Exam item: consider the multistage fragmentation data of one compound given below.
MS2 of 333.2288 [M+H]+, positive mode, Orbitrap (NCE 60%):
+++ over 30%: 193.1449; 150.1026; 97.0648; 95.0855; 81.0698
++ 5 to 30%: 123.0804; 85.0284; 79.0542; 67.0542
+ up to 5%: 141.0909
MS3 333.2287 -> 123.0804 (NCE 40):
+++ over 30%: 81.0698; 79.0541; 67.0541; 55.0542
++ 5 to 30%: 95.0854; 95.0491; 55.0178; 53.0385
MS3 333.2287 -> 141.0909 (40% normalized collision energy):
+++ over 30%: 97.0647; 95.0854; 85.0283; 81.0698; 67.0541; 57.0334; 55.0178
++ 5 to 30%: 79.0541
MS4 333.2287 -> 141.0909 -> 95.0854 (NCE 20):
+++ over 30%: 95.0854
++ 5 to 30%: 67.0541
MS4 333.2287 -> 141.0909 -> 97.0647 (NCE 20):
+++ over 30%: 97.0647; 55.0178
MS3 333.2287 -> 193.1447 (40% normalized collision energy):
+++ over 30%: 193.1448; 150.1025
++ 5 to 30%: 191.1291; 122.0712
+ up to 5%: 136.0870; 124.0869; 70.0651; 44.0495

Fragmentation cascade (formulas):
C18H29N4O2+ -(C10H18N4O)-> C8H11O+
C18H29N4O2+ -(C10H16N4)-> C8H13O2+ -(CH2O2)-> C7H11+
C18H29N4O2+ -(C10H16N4)-> C8H13O2+ -(C2H4O)-> C6H9O+
C18H29N4O2+ -(C8H12O2)-> C10H17N4+
Question: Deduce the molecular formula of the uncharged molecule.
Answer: C18H28N4O2
Question: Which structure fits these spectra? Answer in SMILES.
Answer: O=C(CCC1CCCCO1)N1CCN(c2cc(C3CC3)[nH]n2)CC1
